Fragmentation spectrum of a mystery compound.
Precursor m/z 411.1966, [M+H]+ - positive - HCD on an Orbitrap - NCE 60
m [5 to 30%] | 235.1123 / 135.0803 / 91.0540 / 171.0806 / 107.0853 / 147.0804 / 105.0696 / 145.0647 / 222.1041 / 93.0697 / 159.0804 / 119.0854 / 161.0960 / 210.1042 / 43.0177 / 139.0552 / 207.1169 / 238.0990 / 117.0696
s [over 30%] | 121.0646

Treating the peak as [M+H]+ leaves a neutral of 411.1966 - 1.0073 = 410.1893 Da.
Accurate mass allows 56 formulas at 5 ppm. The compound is C22H28F2O5 (-2.8 ppm, 8 rings plus double bonds).
MS2 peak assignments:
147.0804 C10H11O+, loss of C12H18F2O4
135.0803 C9H11O+, loss of C13H18F2O4
121.0646 C8H9O+, loss of C14H20F2O4
107.0853 C8H11+, loss of C14H18F2O5
91.0540 C7H7+, loss of C15H22F2O5
Best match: CC1CC2C3CC(F)C4=CC(=O)C=CC4(C)C3(F)C(O)CC2(C)C1(O)C(=O)CO [C22H28F2O5]
What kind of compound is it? Lipids and lipid-like molecules > Steroids and steroid derivatives > Hydroxysteroids
